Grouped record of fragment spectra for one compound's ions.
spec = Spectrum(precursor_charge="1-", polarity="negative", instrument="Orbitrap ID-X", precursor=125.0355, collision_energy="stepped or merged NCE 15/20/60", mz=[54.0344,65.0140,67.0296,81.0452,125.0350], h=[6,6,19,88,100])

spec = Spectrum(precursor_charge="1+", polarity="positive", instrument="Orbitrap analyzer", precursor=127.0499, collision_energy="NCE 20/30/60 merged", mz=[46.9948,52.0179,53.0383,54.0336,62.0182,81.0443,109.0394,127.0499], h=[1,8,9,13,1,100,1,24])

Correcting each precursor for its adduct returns 126.0428 from 125.0355 as [M-H]-, 126.0426 from 127.0499 as [M+H]+.
{"formula": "C5H6N2O2", "fragments": "from the [M-H]- precursor, 81.0452 C4H5N2-, 67.0296 C3H3N2-, 65.0140 C3HN2-", "name": "2-(1H-Pyrazol-1-Yl)Acetic Acid", "smiles": "O=C(O)Cn1cccn1"}
